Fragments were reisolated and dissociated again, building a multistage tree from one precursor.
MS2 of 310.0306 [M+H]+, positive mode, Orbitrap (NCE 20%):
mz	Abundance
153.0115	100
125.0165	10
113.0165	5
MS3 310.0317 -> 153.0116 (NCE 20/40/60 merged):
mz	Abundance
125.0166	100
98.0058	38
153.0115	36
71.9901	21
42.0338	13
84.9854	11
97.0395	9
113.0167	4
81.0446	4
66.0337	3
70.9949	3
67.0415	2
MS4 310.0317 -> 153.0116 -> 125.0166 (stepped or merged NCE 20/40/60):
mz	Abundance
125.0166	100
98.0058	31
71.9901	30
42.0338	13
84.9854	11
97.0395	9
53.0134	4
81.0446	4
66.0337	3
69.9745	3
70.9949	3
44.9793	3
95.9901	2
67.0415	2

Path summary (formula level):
C12H12N3O3S2+ -(C6H7NO2S)-> C6H5N2OS+ -(CO)-> C5H5N2S+
formula	C12H11N3O3S2
smiles	O=C(OC)c1sccc1NC(=O)CSc1ncccn1
